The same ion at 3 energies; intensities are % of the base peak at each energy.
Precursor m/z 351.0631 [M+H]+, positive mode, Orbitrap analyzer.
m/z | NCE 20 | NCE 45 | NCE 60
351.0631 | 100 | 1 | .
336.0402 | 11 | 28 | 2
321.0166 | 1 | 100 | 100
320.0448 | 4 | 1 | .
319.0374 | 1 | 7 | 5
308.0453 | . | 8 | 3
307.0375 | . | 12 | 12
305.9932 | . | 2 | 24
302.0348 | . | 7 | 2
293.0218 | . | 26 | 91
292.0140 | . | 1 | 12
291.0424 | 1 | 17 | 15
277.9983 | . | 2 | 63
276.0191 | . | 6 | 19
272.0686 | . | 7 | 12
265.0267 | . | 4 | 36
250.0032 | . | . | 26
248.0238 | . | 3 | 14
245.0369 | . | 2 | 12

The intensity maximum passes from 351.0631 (C17H16ClO6+) at low energy to 321.0166 (C15H10ClO6+) at high energy.
1. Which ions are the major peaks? 336.0402 C16H13ClO6+, 321.0166 C15H10ClO6+, 307.0375 C15H12ClO5+, 293.0218 C14H10ClO5+, 292.0140 C14H9ClO5+, 291.0424 C15H12ClO4+, 277.9983 C13H7ClO5+, 276.0191 C14H9ClO4+
2. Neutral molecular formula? C17H15ClO6
3. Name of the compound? Dehydrogriseofulvin
4. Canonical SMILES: COC1=CC(=O)C=C(C)C12Oc1c(Cl)c(OC)cc(OC)c1C2=O
5. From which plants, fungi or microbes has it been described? Penicillium concentricum
